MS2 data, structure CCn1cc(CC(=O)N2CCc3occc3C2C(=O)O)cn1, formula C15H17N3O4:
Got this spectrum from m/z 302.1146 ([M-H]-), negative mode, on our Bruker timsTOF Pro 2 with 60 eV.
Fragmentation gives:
106.017[1.00] C5H2N2O-
107.024[0.19] C5H3N2O-
80.050[0.18] C5H6N-
78.022[0.15] C4H2N2-
92.050[0.11] C6H6N-
120.046[0.10] C7H6NO-
135.056[0.09] C7H7N2O-
95.049[0.09] C6H7O-
122.060[0.08] C7H8NO-
93.034[0.08] C6H5O-
107.037[0.07]
94.067[0.04] C6H8N-
CCS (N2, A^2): 241.1
